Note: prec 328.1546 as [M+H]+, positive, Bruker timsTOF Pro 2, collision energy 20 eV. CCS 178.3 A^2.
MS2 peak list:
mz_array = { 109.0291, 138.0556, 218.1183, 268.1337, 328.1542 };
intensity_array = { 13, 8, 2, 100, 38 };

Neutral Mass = 327.1471
Formula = C19H21NO4
Rdbe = 10
Smiles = COC(=O)C1(c2ccccc2)CCN(C(=O)c2occc2C)CC1
